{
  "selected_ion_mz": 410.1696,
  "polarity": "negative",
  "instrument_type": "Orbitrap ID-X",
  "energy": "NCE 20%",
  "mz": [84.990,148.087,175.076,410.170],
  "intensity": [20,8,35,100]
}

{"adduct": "[M-H]-", "candidate_formulas": "C20H24F3N3O3 (-0.2 ppm), C21H28F2NO3P (-1.5 ppm), C22H28ClF2NO2 (-1.9 ppm), C13H21F4N9O2 (+3.5 ppm); 56 CHNOPSFCl formulas within 5 ppm", "formula": "C20H24F3N3O3", "fragments": "175.076 C11H11O2-", "smiles": "Cc1c(CCC(=O)NC2(c3cccc(OC(F)(F)F)c3)CCOCC2)cnn1C"}
